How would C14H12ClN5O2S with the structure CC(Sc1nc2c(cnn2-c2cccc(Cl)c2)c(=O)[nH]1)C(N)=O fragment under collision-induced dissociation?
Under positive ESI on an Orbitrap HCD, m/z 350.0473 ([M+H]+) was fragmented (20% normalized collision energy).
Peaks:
333.021,1000 "C14H10ClN4O2S+"
305.026,805 "C13H10ClN4OS+"
264.053,48
246.043,87
79.021,37
